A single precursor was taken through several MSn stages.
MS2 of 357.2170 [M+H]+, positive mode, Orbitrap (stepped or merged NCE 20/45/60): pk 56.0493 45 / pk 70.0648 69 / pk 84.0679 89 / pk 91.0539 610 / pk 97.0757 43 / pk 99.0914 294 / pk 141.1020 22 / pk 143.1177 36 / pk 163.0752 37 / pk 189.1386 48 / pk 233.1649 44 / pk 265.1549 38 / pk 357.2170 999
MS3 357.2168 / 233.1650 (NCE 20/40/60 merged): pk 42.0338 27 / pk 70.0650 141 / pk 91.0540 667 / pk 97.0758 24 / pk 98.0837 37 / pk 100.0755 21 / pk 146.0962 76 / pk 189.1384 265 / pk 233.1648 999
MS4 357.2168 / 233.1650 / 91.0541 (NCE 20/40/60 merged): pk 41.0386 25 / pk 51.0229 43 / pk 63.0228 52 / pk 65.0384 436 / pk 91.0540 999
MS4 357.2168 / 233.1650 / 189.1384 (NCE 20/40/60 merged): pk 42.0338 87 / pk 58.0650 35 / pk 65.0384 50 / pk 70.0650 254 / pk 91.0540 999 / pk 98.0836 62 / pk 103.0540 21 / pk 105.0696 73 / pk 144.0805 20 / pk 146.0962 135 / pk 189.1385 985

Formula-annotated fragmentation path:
C21H29N2O3+, minus C7H8O2 gives C14H21N2O+, minus C7H14N2O gives C7H7+
C21H29N2O3+, minus C7H8O2 gives C14H21N2O+, minus C2H4O gives C12H17N2+
{"formula": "C21H28N2O3", "smiles": "C1CN(Cc2ccccc2)CCN1CC(O)COc1cccc(OC)c1"}
